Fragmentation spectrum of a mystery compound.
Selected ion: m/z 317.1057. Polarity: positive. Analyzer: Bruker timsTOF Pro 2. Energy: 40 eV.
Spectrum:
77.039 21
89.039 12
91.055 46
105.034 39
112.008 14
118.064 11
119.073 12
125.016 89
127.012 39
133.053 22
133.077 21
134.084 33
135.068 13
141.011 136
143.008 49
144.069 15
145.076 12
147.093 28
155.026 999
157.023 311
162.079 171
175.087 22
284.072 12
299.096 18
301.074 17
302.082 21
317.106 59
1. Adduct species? [M+H]+
2. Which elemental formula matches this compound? C17H17ClN2O2
3. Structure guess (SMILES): COc1cc(CNc2ccc3c(c2)CCNC3=O)ccc1Cl
